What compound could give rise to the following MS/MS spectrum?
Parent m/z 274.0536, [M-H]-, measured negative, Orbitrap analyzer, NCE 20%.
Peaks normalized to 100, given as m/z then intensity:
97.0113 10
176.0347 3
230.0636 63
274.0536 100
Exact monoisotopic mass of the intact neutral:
275.0616
Precursor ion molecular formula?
C14H12NO3S-
Peak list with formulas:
230.0636 C13H12NOS-; 176.0347 C9H6NO3-; 97.0113 C5H5S-
Which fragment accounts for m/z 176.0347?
C9H6NO3-
What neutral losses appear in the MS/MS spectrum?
CO2 (carbon dioxide) to 230.0636
Provide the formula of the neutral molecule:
C14H13NO3S
What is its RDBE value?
9
Functional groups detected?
carboxylic acid, amide, benzene ring, thiophene
Annotated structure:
Cc1cc(NC(=O)c2cscc2C)ccc1C(=O)O
